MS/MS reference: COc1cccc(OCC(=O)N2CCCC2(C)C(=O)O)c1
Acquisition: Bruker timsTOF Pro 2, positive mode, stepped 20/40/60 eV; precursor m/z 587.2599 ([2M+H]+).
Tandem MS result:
strong (>30%): 220.1338 [C13H18NO2+] 248.1268 [C14H18NO3+]
medium (5-30%): 142.0852 [C7H12NO2+] 294.1342 [C15H20NO5+]
weak (<5%): 220.0772
CCS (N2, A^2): 235.9
